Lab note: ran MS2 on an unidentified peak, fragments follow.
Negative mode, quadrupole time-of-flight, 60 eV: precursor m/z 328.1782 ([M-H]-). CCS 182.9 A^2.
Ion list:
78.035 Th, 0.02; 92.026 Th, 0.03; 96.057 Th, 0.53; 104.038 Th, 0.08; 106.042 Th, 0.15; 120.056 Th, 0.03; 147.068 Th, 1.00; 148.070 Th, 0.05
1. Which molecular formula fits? C17H23N5O2
2. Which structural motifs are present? urea, pyrazole, pyrimidine
3. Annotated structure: Cc1cc2nccc(NC(=O)NC3(C4CCCCO4)CCC3)n2n1
